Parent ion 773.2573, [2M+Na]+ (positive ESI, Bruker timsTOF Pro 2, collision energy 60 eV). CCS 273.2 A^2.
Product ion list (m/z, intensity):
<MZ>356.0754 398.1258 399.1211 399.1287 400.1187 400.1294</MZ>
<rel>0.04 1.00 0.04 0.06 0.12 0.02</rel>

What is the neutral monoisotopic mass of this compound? 375.1350. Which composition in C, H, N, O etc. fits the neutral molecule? C19H22ClN3O3.
